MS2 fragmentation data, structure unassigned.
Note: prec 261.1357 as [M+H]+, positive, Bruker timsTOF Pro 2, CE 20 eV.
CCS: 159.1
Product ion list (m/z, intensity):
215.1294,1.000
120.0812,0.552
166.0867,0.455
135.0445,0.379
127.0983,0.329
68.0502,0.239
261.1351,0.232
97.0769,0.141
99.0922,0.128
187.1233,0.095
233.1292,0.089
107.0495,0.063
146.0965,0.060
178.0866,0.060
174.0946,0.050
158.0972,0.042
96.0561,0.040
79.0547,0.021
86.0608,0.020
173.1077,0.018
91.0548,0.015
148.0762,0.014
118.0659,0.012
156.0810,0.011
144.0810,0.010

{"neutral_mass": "260.1273", "precursor_ion": "C13H17N4O2+", "fragments": "215.1294 C12H15N4+; 166.0867 C9H12NO2+; 120.0812 C8H10N+", "neutral_losses": "CH2O2 (formic acid (or H2O + CO)) to 215.1294", "formula": "C13H16N4O2", "rdbe": "8", "groups": "carboxylic acid; tertiary amine; benzene ring", "smiles": "c1ccc(C(C(=O)O)N(C)Cc2cn(C)nn2)cc1"}
